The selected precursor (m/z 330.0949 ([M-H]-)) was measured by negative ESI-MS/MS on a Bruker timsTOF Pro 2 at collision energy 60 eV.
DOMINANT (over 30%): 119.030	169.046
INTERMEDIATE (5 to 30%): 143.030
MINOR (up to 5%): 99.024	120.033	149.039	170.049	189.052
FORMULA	C18H15F2NO3
SMILES	O=C(O)C1CCN(C(=O)c2ccc(-c3ccc(F)cc3)cc2F)C1
NAME	1-{3,4'-difluoro-[1,1'-biphenyl]-4-carbonyl}pyrrolidine-3-carboxylic acid
